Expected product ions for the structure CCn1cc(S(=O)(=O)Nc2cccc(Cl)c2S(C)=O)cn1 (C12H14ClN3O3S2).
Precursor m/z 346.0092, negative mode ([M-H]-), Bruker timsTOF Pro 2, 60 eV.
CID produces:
(95.0622,1.00) (135.9851,0.09) (142.0295,0.03) (149.0031,0.02) (150.0107,0.02) (159.0229,0.11) (175.0067,0.26) (178.0065,0.09) (189.0092,0.05) (204.0348,0.02) (205.0087,0.03) (218.0480,0.03) (238.9682,0.05) (253.9807,0.05) (282.0110,0.03)
CCS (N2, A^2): 173.5
